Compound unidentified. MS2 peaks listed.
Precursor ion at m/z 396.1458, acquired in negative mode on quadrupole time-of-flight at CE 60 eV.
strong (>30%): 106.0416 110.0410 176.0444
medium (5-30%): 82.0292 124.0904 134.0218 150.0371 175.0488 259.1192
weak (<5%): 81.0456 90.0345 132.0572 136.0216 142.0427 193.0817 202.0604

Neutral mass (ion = [M-H]-): 396.1458 + 1.0073 = 397.1531 Da.
Neutral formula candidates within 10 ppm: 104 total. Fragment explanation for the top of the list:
C15H23N7O4S -0.4 ppm, 100%
C18H19F4N5O +1.3 ppm, 100%
C15H20F5N5O2 -1.6 ppm, 100%
Fragment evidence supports C18H19F4N5O and C15H23N7O4S equally; accepted formula C18H19F4N5O at +1.3 ppm with RDBE 10.
Going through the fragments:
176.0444 C6H5F3N3-, loss of C12H13FN2O
175.0488 C7H6F3N2-, loss of C11H12FN3O
110.0410 C6H5FN-, loss of C12H13F3N4O
106.0416 C5H4N3-, loss of C13H14F4N2O
82.0292 C4H4NO-, loss of C14H14F4N4
Spectrum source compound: Cc1cc(C(F)(F)F)nc(N2CCN(CC(=O)Nc3ccc(F)cc3)CC2)n1, C18H19F4N5O.
